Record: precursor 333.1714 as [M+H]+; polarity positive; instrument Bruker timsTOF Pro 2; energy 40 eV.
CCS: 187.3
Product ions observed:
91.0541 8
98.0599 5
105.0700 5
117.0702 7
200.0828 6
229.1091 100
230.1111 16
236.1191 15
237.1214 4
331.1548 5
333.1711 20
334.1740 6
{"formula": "C20H20N4O", "smiles": "CCc1cc(=O)[nH]c(-c2ccc(N3CCc4ccccc4C3)nc2)n1"}
